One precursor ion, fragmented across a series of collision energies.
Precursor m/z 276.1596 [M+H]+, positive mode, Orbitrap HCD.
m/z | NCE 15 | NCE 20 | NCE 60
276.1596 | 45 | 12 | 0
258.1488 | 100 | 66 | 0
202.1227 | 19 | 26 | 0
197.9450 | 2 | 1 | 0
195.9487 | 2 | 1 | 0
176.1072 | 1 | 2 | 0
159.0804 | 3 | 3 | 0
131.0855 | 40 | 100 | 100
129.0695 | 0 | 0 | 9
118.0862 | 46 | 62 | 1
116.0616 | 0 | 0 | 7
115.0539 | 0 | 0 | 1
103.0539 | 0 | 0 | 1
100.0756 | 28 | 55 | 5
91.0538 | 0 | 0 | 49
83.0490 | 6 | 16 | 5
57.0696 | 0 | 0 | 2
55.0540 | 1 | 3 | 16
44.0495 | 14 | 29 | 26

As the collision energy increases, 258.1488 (C16H20NO2+) gives way to 131.0855 (C10H11+) as the dominant ion.
Fragment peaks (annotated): 258.1488 C16H20NO2+; 202.1227 C13H16NO+; 131.0855 C10H11+; 118.0862 C5H12NO2+; 100.0756 C5H10NO+; 91.0538 C7H7+; 83.0490 C5H7O+; 55.0540 C4H7+. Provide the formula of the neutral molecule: C16H21NO3. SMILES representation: CC(NC(=O)C1CCc2ccccc2C1)C(C)C(=O)O. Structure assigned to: 2-methyl-3-[(1,2,3,4-tetrahydronaphthalen-2-yl)formamido]butanoic acid.
